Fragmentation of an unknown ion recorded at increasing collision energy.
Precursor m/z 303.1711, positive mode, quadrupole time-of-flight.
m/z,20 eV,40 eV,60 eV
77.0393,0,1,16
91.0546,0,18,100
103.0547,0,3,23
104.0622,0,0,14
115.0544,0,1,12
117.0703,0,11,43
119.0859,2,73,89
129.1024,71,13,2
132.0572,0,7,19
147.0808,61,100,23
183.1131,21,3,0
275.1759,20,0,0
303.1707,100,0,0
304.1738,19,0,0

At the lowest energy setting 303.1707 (C17H23N2O3+) is the base peak; at the highest, 91.0546 (C7H7+) is.
ADDUCT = [M+H]+
FRAGMENTS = 275.1759 C16H23N2O2+; 183.1131 C9H15N2O2+; 147.0808 C10H11O+; 132.0572 C9H8O+; 129.1024 C6H13N2O+; 119.0859 C9H11+; 117.0703 C9H9+; 115.0544 C9H7+
FORMULA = C17H22N2O3
SMILES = CNC(=O)C1CCN(C(=O)C2CCc3cc(C)ccc3O2)C1
NAME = N-methyl-1-(6-methyl-3,4-dihydro-2H-1-benzopyran-2-carbonyl)pyrrolidine-3-carboxamide
